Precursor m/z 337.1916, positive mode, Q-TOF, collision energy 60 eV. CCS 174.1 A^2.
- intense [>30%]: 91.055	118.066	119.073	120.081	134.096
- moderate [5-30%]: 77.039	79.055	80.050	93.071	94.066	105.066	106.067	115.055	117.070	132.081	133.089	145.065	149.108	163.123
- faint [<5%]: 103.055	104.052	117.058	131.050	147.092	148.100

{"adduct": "[M+H]+", "formula": "C21H24N2O2", "smiles": "CC(C(=O)N(C)Cc1cccc(N(C)C)c1)c1cc2ccccc2o1", "name": "2-(1-benzofuran-2-yl)-N-{[3-(dimethylamino)phenyl]methyl}-N-methylpropanamide"}
